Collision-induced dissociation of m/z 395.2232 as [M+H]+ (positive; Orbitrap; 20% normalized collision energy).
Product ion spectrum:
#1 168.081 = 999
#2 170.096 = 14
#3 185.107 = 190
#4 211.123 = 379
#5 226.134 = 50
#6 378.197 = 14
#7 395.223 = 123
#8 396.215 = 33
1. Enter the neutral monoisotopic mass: 394.2157
2. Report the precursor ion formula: C26H27N4+
3. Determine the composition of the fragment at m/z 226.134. C14H16N3+
4. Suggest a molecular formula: C26H26N4
5. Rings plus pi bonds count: 16
6. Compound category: Phenylpyridines
7. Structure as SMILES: c1ccc(-c2ccc(CNCCNCc3ccc(-c4ccccn4)cc3)cc2)nc1
